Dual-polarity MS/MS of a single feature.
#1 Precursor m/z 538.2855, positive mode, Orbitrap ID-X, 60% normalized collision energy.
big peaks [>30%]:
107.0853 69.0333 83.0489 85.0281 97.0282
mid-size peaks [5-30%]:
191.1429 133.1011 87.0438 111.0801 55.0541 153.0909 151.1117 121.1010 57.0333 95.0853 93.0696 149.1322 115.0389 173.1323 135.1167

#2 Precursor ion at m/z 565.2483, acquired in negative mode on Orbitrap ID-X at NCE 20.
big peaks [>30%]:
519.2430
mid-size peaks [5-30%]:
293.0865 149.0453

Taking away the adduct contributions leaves 520.2517 from 538.2855 as [M+NH4]+; 520.2501 from 565.2483 as [M+HCOO]-.
{"formula": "C24H40O12", "fragments": "from the [M+NH4]+ precursor, 107.0853 C8H11+; 97.0282 C5H5O2+; 85.0281 C4H5O2+; 83.0489 C5H7O+; 69.0333 C4H5O+", "smiles": "CC(C=CC1(O)C(C)CC(=O)CC1(C)C)OC1OC(COC2OCC(O)C(O)C2O)C(O)C(O)C1O"}
